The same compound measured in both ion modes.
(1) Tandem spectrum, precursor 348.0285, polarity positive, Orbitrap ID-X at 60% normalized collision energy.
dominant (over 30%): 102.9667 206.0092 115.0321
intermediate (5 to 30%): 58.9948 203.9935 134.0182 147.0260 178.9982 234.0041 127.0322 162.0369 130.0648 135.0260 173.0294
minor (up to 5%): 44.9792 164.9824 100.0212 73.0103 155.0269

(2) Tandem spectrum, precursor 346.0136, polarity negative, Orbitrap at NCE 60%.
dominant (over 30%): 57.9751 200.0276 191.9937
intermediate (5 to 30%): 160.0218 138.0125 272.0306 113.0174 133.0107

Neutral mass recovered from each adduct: 347.0212 from 348.0285 as [M+H]+; 347.0209 from 346.0136 as [M-H]-.
What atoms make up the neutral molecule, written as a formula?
C15H13N3OS3
Which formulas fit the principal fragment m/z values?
from the [M+H]+ precursor, 234.0041 C11H8NOS2+, 206.0092 C10H8NS2+, 203.9935 C10H6NS2+, 115.0321 C4H7N2S+, 58.9948 C2H3S+
Annotated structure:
Cc1csc(NC(=O)CSc2nc(-c3ccccc3)cs2)n1
